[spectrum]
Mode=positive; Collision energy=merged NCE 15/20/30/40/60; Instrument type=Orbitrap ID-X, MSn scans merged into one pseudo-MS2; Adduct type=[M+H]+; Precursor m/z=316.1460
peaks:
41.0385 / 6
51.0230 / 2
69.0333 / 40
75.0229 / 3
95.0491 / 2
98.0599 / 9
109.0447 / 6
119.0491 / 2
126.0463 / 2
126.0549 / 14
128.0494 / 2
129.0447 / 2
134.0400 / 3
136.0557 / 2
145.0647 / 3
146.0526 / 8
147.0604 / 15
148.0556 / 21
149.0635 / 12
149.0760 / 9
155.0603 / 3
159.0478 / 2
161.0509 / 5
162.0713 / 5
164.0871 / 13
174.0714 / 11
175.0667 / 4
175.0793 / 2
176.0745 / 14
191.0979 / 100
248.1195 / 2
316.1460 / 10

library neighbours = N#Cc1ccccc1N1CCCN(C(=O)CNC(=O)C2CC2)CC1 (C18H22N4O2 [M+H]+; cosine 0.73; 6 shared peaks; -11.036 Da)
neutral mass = 315.1383
candidate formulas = C18H22NO2P (-0.3 ppm), C17H18FN3O2 (+1.3 ppm), C11H24Cl2FN5 (-1.8 ppm), C14H22ClF4N (+3.3 ppm), C16H23ClFNO2 (-4.5 ppm); 18 CHNOPSFCl formulas within 5 ppm
formula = C17H18FN3O2
fragments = 191.0979 C11H12FN2+, 176.0745 C10H9FN2+, 149.0760 C10H10F+, 147.0604 C10H8F+, 109.0447 C7H6F+, 98.0599 C5H8NO+, 69.0333 C4H5O+, 41.0385 C3H5+
smiles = C1(c2noc(CNC(=O)C3CC3)n2)(c2cc(F)ccc2C)CC1
